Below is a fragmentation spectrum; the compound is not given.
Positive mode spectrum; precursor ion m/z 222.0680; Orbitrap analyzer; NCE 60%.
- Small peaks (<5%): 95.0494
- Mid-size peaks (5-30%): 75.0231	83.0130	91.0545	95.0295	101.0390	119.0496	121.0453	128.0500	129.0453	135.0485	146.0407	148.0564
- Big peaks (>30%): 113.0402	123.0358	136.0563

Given [M+H]+, one obtains M = 222.0680 - 1.0073 = 221.0607 Da.
5 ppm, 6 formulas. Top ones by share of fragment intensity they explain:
C12H12ClNO -0.1 ppm, 20%
C11H12NO2P +0.7 ppm, 22%
C7H9F2N3O3 -2.1 ppm, 31%
C10H8FN3O2 +3.0 ppm, 100%
C8H13FNO3P -4.5 ppm, 20%
C10H8FN3O2 is favoured by the fragmentation data (+3.0 ppm; RDBE 8).
Sub-formulas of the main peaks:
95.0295 C6H4F+, loss of C4H5N3O2
75.0231 C6H3+, loss of C4H6FN3O2
Interpreted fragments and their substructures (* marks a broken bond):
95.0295 *c1ccc(F)cc1
75.0231 *c1ccc(*)cc1
Formula C10H8FN3O2 - structure Cc1c(C(=O)O)nnn1-c1ccc(F)cc1.
